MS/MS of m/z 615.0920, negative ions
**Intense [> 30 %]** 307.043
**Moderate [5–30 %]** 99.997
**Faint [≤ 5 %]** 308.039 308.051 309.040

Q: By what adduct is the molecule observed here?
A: [2M-H]-
Q: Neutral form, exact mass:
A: 308.0499
Q: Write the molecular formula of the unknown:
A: C13H13ClN4OS
Q: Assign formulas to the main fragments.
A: 307.043 C13H12ClN4OS-; 99.997 C2H2N3S-
Q: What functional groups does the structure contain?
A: urea, benzene ring, aryl chloride
Q: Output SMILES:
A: O=C(Nc1cnns1)NC1(c2ccc(Cl)cc2)CCC1
Q: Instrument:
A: Bruker timsTOF Pro 2
Q: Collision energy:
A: 20 eV
Q: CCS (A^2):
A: 233.8
